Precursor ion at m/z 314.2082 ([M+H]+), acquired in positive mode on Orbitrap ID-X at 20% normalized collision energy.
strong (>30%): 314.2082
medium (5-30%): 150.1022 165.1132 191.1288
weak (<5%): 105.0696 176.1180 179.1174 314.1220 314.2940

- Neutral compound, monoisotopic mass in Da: 313.2015
- Best-matching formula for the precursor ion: C16H24N7+
- Write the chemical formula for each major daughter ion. 191.1288 C10H15N4+, 165.1132 C8H13N4+, 150.1022 C8H12N3+
- Neutral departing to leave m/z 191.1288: C6H9N3
- Formula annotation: C16H23N7
- Degree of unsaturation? 9
- Substructure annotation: piperazine; pyrimidine
- Please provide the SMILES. C1CN(c2ccc(N(C)C)nn2)CCN1c1cc(C)nc(C)n1
